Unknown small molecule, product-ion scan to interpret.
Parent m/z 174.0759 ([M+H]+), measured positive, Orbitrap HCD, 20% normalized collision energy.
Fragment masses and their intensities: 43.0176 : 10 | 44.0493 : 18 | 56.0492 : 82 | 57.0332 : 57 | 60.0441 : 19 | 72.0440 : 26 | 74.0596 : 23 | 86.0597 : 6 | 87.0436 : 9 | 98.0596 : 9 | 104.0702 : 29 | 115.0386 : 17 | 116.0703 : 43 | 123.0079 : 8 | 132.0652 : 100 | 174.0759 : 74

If [M+H]+ is correct, the neutral compound is 174.0759 - 1.0073 = 173.0686 Da.
No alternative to C7H11NO4 lies within 5 ppm; its error is -1.1 ppm and RDBE is 3.
With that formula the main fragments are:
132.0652 C5H10NO3+, loss of ketene (C2H2O)
116.0703 C5H10NO2+, loss of C2H2O2
104.0702 C4H10NO2+, loss of C3H2O2
74.0596 C3H8NO+, loss of C4H4O3
72.0440 C3H6NO+, loss of C4H6O3
57.0332 C3H5O+, loss of C4H7NO3
56.0492 C3H6N+, loss of C4H6O4
Fragment-to-structure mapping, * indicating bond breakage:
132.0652 *N1CC(OCC(=O)O)C1
116.0703 *OC1CN(C(C)=O)C1
56.0492 *C1CN(*)C1
This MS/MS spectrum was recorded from C1C(OCC(=O)O)CN1C(C)=O, which has the formula C7H11NO4.
